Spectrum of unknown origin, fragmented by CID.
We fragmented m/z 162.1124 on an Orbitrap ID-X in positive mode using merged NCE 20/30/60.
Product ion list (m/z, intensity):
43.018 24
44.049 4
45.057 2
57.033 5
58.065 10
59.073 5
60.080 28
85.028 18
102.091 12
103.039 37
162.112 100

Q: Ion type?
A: [M]+
Q: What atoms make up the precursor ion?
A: C7H16NO3+
Q: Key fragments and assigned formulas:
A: 103.039 C4H7O3+, 102.091 C5H12NO+, 85.028 C4H5O2+, 60.080 C3H10N+, 59.073 C3H9N+, 58.065 C3H8N+, 57.033 C3H5O+, 43.018 C2H3O+
Q: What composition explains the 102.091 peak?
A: C5H12NO+
Q: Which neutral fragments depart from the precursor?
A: C3H9N (trimethylamine) to 103.039, C2H4O2 (acetic acid) to 102.091
Q: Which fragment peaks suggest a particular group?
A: 85.028 = acylcarnitine marker, 60.080 = protonated trimethylamine, 58.065 = dimethyliminium
Q: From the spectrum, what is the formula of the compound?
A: C7H16NO3+
Q: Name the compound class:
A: Organic nitrogen compounds > Organonitrogen compounds > Quaternary ammonium salts
Q: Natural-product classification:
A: Fatty acids / Fatty esters / Fatty acyl carnitines
Q: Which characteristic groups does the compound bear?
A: carboxylic acid, alcohol, quaternary ammonium
Q: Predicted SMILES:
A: C[N+](C)(C)CC(O)CC(=O)O
Q: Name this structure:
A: L-carnitine
Q: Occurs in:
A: Homo sapiens, Caenorhabditis elegans
